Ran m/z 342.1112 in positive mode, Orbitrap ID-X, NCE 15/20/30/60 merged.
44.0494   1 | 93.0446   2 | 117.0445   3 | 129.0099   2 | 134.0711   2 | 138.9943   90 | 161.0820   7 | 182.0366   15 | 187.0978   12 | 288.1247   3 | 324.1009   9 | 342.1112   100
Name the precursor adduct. [M+H]+. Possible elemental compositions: C9H17ClF5N5O (-0.7 ppm), C17H16ClN5O (-1.2 ppm), C15H20NO6P (+3.2 ppm); 36 CHNOPSFCl formulas within 5 ppm. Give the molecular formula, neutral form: C17H16ClN5O. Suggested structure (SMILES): O=C(NCCNc1cc(-n2cccc2)ncn1)c1ccccc1Cl.
